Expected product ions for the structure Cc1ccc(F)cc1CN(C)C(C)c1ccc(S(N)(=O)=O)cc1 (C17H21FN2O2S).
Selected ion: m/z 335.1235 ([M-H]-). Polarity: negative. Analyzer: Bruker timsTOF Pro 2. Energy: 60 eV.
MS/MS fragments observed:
mz,intensity,formula
117.0459,26,
118.0664,78,C8H8N-
119.0502,2,
133.0775,25,
155.0048,6,C6H5NO2S-
181.0076,2,
182.0285,100,C8H8NO2S-
197.0388,6,C8H9N2O2S-
Collision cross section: 188.6
